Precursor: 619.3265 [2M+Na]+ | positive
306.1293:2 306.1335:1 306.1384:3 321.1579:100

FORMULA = C18H22N2O2
FRAGMENTS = 321.1579 C18H22N2NaO2+
RDBE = 9
INSTRUMENT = Bruker timsTOF Pro 2
COLLISION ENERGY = 60 eV
CCS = 243.4
